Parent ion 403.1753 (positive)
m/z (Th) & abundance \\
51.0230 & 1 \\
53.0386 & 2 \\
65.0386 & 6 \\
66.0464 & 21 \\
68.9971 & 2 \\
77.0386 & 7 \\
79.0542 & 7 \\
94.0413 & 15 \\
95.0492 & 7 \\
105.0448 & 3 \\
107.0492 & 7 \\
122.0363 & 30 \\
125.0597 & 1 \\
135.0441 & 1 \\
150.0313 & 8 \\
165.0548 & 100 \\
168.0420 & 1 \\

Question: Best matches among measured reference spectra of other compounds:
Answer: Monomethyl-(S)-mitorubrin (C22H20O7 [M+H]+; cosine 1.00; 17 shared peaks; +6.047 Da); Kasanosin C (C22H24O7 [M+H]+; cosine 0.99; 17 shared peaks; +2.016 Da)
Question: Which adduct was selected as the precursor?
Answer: [M+H]+
Question: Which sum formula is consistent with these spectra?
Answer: C22H26O7
Question: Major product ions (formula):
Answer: 165.0548 C9H9O3+; 150.0313 C8H6O3+; 122.0363 C7H6O2+; 95.0492 C6H7O+; 94.0413 C6H6O+; 79.0542 C6H7+; 77.0386 C6H5+; 66.0464 C5H6+
Question: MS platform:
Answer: Orbitrap ID-X, MSn scans merged into one pseudo-MS2
Question: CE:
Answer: merged NCE 15/20/40/60
